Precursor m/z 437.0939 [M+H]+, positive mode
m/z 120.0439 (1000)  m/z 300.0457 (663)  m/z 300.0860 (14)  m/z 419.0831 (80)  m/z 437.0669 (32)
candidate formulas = C17H24O9S2 (+1.0 ppm), C11H21ClF4N2O9 (-1.3 ppm), C20H21ClN2O5S (+1.5 ppm), C21H13F5N2O3 (+4.6 ppm); 161 CHNOPSFCl formulas within 5 ppm
formula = C20H21ClN2O5S
fragments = 419.0831 C20H20ClN2O4S+; 300.0457 C13H15ClNO3S+; 120.0439 C7H6NO+
smiles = O=C(Nc1ccccc1C(=O)O)c1cc(S(=O)(=O)N2CCCCCC2)ccc1Cl
instrument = Orbitrap ID-X
collision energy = 20% (normalized)
